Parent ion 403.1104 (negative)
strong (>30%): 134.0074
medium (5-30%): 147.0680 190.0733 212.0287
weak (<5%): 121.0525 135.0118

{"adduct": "[M-H]-", "formula": "C19H16N8OS", "smiles": "c12ccccc1nc(-c1nccnc1C(=O)NCCCc1n[nH]c(N)c1C#N)s2", "name": "N-[3-(5-amino-4-cyano-1H-pyrazol-3-yl)propyl]-3-(1,3-benzothiazol-2-yl)pyrazine-2-carboxamide", "instrument": "Bruker timsTOF Pro 2", "collision_energy": "40 eV", "ccs": "186.9"}
